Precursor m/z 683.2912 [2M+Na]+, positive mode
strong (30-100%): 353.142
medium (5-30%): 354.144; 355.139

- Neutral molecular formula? C17H22N4OS
- What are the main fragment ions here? 353.142 C17H22N4NaOS+
- Instrument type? Bruker timsTOF Pro 2
- Energy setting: 20 eV
- CCS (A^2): 253.6
